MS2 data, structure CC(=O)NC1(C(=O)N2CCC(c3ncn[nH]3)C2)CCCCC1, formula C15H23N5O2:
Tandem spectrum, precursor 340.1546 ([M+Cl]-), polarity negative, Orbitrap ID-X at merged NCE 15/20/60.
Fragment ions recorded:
m/z	相対強度	帰属
94.041	11	C4H4N3-
137.083	85	C6H9N4-
304.178	100	C15H22N5O2-
340.154	10
